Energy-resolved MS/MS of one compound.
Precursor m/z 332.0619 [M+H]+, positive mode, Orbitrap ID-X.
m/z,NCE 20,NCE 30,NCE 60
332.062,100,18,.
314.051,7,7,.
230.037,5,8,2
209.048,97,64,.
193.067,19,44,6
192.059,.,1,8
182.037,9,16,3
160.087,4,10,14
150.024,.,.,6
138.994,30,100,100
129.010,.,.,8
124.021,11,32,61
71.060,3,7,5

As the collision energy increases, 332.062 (C16H15ClN3OS+) gives way to 138.994 (C7H4ClO+) as the dominant ion.
Question: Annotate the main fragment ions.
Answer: 209.048 C10H10ClN2O+, 193.067 C9H11N3S+, 182.037 C9H9ClNO+, 138.994 C7H4ClO+, 124.021 C6H6NS+
Question: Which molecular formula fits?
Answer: C16H14ClN3OS
Question: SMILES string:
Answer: O=C(c1cccc(Cl)c1)N1CCN=C1SCc1cccnc1
